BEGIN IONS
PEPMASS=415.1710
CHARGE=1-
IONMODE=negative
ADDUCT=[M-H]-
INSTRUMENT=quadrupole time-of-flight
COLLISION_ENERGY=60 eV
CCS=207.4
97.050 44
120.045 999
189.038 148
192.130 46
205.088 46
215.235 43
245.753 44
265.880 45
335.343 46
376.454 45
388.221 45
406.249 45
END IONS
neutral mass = 416.1770
formula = C22H28N2O4S
smiles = CC(C)CNS(=O)(=O)c1ccc(CNC(=O)C2(O)CCc3ccccc3C2)cc1
